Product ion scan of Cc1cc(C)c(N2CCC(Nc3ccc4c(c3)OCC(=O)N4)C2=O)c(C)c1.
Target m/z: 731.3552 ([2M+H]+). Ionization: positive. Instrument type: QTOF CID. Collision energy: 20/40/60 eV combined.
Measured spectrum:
148.113 (13), 231.077 (6), 348.171 (3), 366.182 (100)
CCS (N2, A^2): 266.7
